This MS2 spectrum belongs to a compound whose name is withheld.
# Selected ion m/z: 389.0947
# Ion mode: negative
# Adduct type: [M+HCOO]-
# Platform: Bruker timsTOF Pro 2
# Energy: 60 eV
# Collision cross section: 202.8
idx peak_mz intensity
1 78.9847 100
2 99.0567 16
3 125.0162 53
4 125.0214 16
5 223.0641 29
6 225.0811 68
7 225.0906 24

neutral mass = 344.0961
precursor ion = C16H22ClN2O5S-
fragments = 223.0641 C11H12ClN2O-; 125.0162 C7H6Cl-; 99.0567 C4H7N2O-; 78.9847 CH3O2S-
formula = C15H21ClN2O3S
rdbe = 6
groups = amide; tertiary amine; benzene ring; aryl chloride
smiles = O=C(CN1CCS(=O)(=O)CC1)NCCCc1ccc(Cl)cc1
